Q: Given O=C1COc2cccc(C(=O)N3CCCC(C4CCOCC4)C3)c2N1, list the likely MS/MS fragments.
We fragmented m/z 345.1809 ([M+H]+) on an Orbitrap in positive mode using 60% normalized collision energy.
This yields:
peaks = {
    65.0383: (0.08, "C5H5+"),
    92.0491: (0.24, "C6H6N+"),
    95.0488: (0.05, "C6H7O+"),
    120.0440: (0.11, "C7H6NO+"),
    138.0546: 0.16,
    148.0389: (0.27, "C8H6NO2+"),
    170.1537: (0.25, "C10H20NO+"),
    176.0340: (1.00, "C9H6NO3+")
}
